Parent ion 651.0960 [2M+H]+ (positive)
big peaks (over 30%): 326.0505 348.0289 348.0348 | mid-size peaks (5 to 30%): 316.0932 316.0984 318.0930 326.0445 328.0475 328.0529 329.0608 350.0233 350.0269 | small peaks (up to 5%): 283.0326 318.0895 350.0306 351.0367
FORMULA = C14H10ClF2N3O2
INSTRUMENT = Bruker timsTOF Pro 2
COLLISION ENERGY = 20 eV
CCS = 231.9
